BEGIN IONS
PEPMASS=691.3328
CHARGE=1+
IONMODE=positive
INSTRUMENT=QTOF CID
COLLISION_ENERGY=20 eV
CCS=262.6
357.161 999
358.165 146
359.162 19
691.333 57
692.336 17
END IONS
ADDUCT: [2M+Na]+
FORMULA: C18H26N2O2S
PRECURSOR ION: C36H52N4NaO4S2+
FRAGMENTS: 357.161 C18H26N2NaO2S+
